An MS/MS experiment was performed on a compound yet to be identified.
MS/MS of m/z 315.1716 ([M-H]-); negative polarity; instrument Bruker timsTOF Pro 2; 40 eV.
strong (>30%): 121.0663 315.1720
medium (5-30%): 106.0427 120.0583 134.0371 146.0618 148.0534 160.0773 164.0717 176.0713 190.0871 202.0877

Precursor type [M-H]-; M(neutral) = 315.1716 + 1.0073 = 316.1789 Da.
24 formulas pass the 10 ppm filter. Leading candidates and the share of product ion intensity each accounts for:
C18H24N2O3 +0.6 ppm, 100%
C11H24N8OS -1.6 ppm, 97%
C11H21FN8O2 +5.5 ppm, 100%
Coverage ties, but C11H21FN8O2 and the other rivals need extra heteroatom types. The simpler C18H24N2O3 is right (+0.6 ppm; RDBE 8).
With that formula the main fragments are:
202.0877 C12H12NO2-, loss of C6H11NO
190.0871 C11H12NO2-, loss of C7H11NO
176.0713 C10H10NO2-, loss of C8H13NO
164.0717 C9H10NO2-, loss of C9H13NO
160.0773 C10H10NO-, loss of C8H13NO2
148.0534 C9H8O2-, loss of C9H15N2O
146.0618 C9H8NO-, loss of C9H15NO2
121.0663 C8H9O-, loss of C10H14N2O2
120.0583 C8H8O-, loss of C10H15N2O2
Putative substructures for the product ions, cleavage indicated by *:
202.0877 *Cc1cc(C(=O)N2CCC(*)C2)ccc1O
164.0717 *N(*)C(=O)c1ccc(O)c(CC)c1
148.0534 *C(=O)c1ccc(O)c(CC)c1
121.0663 *c1ccc(O)c(CC)c1
It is 2-ethyl-4-[3-(pyrrolidine-1-carbonyl)pyrrolidine-1-carbonyl]phenol, C18H24N2O3; SMILES string CCc1cc(C(=O)N2CCC(C(=O)N3CCCC3)C2)ccc1O.
